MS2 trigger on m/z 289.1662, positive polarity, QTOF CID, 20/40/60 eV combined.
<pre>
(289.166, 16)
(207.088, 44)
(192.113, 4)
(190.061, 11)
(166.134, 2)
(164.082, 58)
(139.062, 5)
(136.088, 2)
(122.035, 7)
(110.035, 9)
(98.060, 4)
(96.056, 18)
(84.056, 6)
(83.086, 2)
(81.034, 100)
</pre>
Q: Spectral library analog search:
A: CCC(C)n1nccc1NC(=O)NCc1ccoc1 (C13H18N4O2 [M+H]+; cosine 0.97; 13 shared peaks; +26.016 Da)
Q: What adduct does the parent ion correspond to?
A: [M+H]+
Q: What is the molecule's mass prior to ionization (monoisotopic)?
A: 288.1586
Q: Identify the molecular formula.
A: C15H20N4O2
Q: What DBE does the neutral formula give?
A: 8
Q: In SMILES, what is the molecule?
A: O=C(NCc1ccoc1)Nc1ccnn1C1CCCCC1
